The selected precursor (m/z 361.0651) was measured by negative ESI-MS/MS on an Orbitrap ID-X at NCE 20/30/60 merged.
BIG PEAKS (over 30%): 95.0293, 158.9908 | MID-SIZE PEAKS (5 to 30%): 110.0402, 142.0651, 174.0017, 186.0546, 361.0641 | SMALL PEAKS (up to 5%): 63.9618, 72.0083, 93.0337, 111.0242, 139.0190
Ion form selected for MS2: [M-H]-. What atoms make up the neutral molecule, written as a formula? C17H15FN2O4S. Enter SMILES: c12ccccc1c(CC(NS(=O)(=O)c1ccc(F)cc1)C(=O)O)c[nH]2. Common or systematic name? L-Tryptophan, N-((4-fluorophenyl)sulfonyl)-.
